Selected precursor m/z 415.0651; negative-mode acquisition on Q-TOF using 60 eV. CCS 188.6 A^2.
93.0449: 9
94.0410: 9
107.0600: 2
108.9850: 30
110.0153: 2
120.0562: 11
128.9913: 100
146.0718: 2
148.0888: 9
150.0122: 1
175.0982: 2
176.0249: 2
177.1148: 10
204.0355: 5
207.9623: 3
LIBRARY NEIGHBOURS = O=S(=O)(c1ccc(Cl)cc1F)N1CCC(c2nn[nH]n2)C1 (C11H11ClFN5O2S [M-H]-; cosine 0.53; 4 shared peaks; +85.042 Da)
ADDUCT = [M+HCOO]-
NEUTRAL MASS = 370.0667
FORMULA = C15H16ClFN4O2S
RDBE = 9
SMILES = c1(Cl)ccc(S(=O)(=O)N2CCC(Nc3cccnn3)CC2)c(F)c1
